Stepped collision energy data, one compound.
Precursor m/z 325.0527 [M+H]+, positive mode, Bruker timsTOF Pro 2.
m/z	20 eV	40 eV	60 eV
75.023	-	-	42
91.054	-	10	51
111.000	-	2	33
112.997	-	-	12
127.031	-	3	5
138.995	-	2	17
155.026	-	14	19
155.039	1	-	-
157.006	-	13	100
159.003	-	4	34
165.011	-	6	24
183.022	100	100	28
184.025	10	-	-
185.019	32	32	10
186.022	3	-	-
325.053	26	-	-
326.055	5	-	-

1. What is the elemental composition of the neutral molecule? C13H13ClN4O2S
2. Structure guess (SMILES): Nc1cc(N)nc(SCc2cc(Cl)c3c(c2)OCCO3)n1
